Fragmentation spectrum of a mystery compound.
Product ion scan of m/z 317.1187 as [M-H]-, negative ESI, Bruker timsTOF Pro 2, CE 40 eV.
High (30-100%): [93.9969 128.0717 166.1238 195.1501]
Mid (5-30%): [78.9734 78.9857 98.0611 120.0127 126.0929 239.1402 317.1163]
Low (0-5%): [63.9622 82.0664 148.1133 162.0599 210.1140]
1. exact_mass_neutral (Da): 318.1249
2. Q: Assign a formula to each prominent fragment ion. 239.1402 C12H19N2O3-, 195.1501 C11H19N2O-, 166.1238 C10H16NO-, 128.0717 C6H10NO2-, 120.0127 C3H6NO2S-, 93.9969 CH4NO2S-, 78.9857 CH3O2S-, 78.9734 HNO2S-
3. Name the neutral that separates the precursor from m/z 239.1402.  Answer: CH2O2S
4. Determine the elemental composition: C13H22N2O5S
5. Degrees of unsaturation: 4
6. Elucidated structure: CS(=O)(=O)N1CCCC(C(=O)NC2(C(=O)O)CCCC2)C1
